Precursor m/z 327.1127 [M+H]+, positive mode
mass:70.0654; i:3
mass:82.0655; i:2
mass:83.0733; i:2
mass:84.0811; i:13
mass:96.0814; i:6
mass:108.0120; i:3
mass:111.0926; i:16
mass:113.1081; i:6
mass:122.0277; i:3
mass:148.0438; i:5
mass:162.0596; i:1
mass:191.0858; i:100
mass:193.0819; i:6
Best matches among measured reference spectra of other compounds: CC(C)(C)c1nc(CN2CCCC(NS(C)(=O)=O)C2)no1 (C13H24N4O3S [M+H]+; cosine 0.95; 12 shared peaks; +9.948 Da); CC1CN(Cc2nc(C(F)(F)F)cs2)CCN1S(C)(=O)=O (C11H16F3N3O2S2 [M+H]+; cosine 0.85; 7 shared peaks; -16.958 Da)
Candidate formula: C13H18N4O4S
What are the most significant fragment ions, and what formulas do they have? 191.0858 C7H15N2O2S+; 148.0438 C5H10NO2S+; 113.1081 C6H13N2+; 111.0926 C6H11N2+; 108.0120 C2H6NO2S+; 96.0814 C6H10N+; 84.0811 C5H10N+; 70.0654 C4H8N+
Anyone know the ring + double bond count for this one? 7
Tentative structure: CS(=O)(=O)NC1CCCN(Cc2nc(-c3ccco3)no2)C1
Instrument: Bruker timsTOF Pro 2
Collision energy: 40 eV
Collision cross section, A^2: 174.3
